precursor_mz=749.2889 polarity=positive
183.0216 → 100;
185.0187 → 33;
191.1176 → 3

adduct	[2M+H]+
formula	C20H23ClN2O3
fragments	191.1176 C11H15N2O+; 183.0216 C9H8ClO2+
smiles	CCCC(=O)Nc1cccc(CNCc2cc(Cl)c3c(c2)OCCO3)c1
instrument	Bruker timsTOF Pro 2
collision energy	60 eV
ccs	264.1
